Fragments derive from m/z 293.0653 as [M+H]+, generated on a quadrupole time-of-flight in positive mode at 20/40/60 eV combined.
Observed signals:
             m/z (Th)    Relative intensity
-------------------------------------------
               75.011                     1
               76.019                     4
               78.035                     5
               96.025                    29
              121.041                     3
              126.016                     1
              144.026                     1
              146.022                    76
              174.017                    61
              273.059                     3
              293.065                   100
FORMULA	C13H7F3N4O
SMILES	FC(F)(F)c1ncccc1-c1nc(-c2ccccn2)no1
